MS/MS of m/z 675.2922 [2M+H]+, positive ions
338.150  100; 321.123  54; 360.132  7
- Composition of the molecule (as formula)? C19H19N3O3
- Identify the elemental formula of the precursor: C38H39N6O6+
- Peak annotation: 338.150 C19H20N3O3+, 321.123 C19H17N2O3+
- What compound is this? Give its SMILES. NC(=O)c1cccc(Oc2ccc(NC(=O)C3CC=CCC3)cn2)c1
- Which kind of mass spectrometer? Bruker timsTOF Pro 2
- Collision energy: 40 eV
- Collision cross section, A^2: 253.6
